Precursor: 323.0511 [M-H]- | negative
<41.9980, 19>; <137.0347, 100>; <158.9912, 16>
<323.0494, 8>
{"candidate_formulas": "C14H13FN2O4S (+1.1 ppm), C7H8ClF3N10 (+3.0 ppm), C13H12N2O8 (-3.1 ppm); 48 CHNOPSFCl formulas within 5 ppm", "formula": "C14H13FN2O4S", "precursor_ion": "C14H12FN2O4S-", "fragments": "41.9980 CNO-", "diagnostic_ions": "41.9980 = cyanate", "smiles": "C1(S(=O)(=O)c2ccc(F)cc2)CN(C(=O)c2cc(C)on2)C1", "instrument": "Orbitrap ID-X", "collision_energy": "NCE 30"}
